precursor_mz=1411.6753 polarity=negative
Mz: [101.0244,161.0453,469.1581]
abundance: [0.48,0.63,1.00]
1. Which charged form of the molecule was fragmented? [M+HCOO]-
2. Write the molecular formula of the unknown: C65H106O30
3. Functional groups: ester; alcohol; glycoside
4. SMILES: CC1OC(OC2C(CO)OC(OCC3OC(OC(=O)C45CCC(C)(C)CC4C4=CCC6C7(C)CCC(OC8OCC(O)C(O)C8OC8OC(CO)C(O)C(O)C8OC8OC(C)C(O)C(O)C8O)C(C)(C)C7CCC6(C)C4(C)CC5)C(O)C(O)C3O)C(O)C2O)C(O)C(O)C1O
5. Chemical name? Raddeanoside R8
6. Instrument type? Orbitrap ID-X
7. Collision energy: NCE 20%
